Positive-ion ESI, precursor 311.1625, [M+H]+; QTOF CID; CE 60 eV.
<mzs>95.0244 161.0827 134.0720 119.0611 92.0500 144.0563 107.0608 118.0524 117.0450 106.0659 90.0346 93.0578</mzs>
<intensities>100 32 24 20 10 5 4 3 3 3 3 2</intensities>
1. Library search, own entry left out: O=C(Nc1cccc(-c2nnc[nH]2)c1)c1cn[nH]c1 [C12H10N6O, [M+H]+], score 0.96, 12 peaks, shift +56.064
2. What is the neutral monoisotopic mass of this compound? 310.1542
3. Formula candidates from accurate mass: C16H18N6O (+3.3 ppm), C13H22N6OS (-7.6 ppm), C17H23FO4 (-9.1 ppm), C18H27ClS (+9.7 ppm); 32 CHNOPSFCl formulas within 10 ppm
4. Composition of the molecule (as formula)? C16H18N6O
5. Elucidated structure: CC(C)(C)n1cc(C(=O)Nc2cccc(-c3nnc[nH]3)c2)cn1
6. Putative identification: 1-tert-butyl-N-[3-(4H-1,2,4-triazol-3-yl)phenyl]-1H-pyrazole-4-carboxamide
